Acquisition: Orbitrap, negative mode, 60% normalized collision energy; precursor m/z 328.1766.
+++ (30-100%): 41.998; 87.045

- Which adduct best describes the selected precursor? [M-H]-
- Predicted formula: C16H27NO6
- Assign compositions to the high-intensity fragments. 87.045 C4H7O2-, 41.998 CNO-
- Structural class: Organic acids and derivatives > Carboxylic acids and derivatives > Amino acids, peptides, and analogues
- Proposed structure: O=C(O)CC1(CNC(=O)OC(C)OC(=O)C(C)C)CCCCC1
- Which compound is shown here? Gabapentin enacarbil
